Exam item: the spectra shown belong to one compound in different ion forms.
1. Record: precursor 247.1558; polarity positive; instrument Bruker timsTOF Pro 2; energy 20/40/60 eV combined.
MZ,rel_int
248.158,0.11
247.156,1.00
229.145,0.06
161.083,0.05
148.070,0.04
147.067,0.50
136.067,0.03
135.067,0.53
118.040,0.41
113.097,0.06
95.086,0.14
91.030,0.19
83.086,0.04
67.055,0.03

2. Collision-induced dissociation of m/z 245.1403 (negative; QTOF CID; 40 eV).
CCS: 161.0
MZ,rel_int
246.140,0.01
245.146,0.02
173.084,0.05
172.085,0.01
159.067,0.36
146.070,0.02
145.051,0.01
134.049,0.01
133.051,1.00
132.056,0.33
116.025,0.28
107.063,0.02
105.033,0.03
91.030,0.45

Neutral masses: 246.1485 from 247.1558 as [M+H]+, 246.1476 from 245.1403 as [M-H]-.
Q: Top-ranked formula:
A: C13H18N4O
Q: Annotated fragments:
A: from the [M-H]- precursor, 159.067 C8H7N4-; 133.051 C6H5N4-; 132.056 C7H6N3-; 116.025 C6H2N3-; 91.030 C5H3N2-
Q: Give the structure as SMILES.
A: CC(CC1CCOC1)Nc1ccc(C#N)c(N)n1
